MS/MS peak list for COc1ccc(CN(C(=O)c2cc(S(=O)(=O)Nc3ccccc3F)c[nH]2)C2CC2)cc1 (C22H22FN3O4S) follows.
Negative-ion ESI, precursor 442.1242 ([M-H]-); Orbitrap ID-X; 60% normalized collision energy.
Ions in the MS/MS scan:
strong (>30%): 66.0344 174.0919 198.0554 267.1133
medium (5-30%): 64.0187 93.0215 109.0328 118.0296 119.0247 134.0607 146.0606 160.0760
